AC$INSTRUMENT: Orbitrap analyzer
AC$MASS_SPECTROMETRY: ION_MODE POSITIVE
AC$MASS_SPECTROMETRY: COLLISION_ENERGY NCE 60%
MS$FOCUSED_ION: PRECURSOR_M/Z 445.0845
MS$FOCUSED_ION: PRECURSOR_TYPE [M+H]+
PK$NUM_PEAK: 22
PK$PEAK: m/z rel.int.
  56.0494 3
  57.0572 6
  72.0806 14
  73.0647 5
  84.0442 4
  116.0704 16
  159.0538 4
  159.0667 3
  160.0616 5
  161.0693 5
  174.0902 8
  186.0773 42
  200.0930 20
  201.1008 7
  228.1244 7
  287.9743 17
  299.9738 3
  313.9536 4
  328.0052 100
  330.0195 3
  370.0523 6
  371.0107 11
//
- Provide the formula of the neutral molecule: C15H21IN6O2
- Which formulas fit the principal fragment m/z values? 371.0107 C11H12IN6O+; 328.0052 C10H11IN5+; 287.9743 C7H7IN5+; 201.1008 C10H11N5+; 200.0930 C10H10N5+; 116.0704 C5H10NO2+; 72.0806 C4H10N+; 57.0572 C3H7N+
- Structure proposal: COC(=O)NC(C)CNc1nccc(-c2cn(C(C)C)nc2I)n1
